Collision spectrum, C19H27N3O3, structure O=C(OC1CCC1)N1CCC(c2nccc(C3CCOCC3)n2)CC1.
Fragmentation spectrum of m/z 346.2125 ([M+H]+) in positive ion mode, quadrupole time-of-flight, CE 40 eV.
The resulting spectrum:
peak_list <- data.frame(mass = c(148.100, 185.108, 201.139, 205.134, 213.139, 217.135, 229.134, 231.150, 244.145, 246.161, 248.177, 256.145, 260.176, 274.156, 300.208, 302.224),
  h = c(8, 5, 6, 6, 5, 11, 5, 100, 12, 43, 53, 10, 6, 53, 8, 6))
